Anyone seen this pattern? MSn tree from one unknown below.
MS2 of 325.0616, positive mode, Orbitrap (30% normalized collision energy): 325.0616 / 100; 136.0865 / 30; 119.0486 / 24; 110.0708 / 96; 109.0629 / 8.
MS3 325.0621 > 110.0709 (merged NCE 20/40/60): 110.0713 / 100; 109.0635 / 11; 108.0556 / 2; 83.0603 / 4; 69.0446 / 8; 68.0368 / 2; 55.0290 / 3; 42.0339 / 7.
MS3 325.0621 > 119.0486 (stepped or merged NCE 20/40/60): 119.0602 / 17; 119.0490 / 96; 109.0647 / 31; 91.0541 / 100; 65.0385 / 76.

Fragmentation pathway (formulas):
C14H15Cl2N4O+ -(C9H7Cl2NO)-> C5H8N3+
ADDUCT	[M+H]+
FORMULA	C14H14Cl2N4O
SMILES	CC(C(=O)Nc1cc(Cl)ccc1Cl)N1CCn2ccnc21
